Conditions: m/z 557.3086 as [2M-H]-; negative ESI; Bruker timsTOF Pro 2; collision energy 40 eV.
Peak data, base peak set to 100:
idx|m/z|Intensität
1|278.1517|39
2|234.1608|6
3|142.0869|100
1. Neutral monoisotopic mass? 279.1583
2. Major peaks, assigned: 278.1517 C14H20N3O3-; 234.1608 C13H20N3O-; 142.0869 C7H12NO2-
3. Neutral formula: C14H21N3O3
4. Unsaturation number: 6
5. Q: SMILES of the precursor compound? Cc1n[nH]c(C)c1CC(=O)N1CCCCC1CC(=O)O
